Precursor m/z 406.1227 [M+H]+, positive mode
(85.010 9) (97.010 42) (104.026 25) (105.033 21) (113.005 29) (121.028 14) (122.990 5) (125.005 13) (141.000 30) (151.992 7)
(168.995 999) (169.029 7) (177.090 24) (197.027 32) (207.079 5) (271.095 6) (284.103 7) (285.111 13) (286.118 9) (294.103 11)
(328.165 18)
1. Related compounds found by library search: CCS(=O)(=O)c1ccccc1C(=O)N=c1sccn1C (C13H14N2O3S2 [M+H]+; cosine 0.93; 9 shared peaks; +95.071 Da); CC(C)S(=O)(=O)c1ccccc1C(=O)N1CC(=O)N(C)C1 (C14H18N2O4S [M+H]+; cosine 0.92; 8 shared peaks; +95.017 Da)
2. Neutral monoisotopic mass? 405.1147
3. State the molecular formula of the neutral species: C22H19N3O3S
4. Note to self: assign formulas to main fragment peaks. 197.027 C9H9O3S+; 168.995 C7H5O3S+; 97.010 C5H5S+
5. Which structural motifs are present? amide, sulfone, benzene ring, imidazole
6. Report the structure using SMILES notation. CCS(=O)(=O)c1ccccc1C(=O)Nc1ccccc1-c1nc2ccccc2[nH]1
7. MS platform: Orbitrap ID-X
8. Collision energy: NCE 60%
